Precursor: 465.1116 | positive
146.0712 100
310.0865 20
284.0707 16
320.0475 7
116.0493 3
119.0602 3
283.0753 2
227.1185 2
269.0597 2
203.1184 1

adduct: [M+H]+
formula: C22H18Cl2N8
fragments: 320.0475 C14H12Cl2N5+, 146.0712 C8H8N3+
rdbe: 17
class: Pyrimidines and pyrimidine derivatives
smiles: Cc1cnc(-c2cnc(NCCNc3ccc(C#N)cn3)nc2-c2ccc(Cl)cc2Cl)[nH]1
instrument: Orbitrap ID-X
collision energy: 45% (normalized)
